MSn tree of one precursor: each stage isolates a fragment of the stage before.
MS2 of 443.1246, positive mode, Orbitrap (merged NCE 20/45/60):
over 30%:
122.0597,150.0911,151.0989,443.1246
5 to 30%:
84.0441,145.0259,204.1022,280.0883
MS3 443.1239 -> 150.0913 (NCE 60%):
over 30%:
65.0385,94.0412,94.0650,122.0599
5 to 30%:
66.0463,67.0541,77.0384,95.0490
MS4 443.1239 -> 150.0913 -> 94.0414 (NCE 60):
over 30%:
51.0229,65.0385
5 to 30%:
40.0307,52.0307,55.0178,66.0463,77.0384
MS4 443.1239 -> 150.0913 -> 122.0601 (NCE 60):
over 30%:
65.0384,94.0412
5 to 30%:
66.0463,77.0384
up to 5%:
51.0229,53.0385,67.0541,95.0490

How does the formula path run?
C20H22F3N2O4S+ -(C11H10F3NO3S)-> C9H12NO+ -(C3H6N)-> C6H6O+
C20H22F3N2O4S+ -(C11H10F3NO3S)-> C9H12NO+ -(C2H4)-> C7H8NO+
Adduct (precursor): [M+H]+
Proposed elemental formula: C20H21F3N2O4S
Candidate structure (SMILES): CCOc1ccc(N2CC(CNS(=O)(=O)c3ccccc3C(F)(F)F)CC2=O)cc1
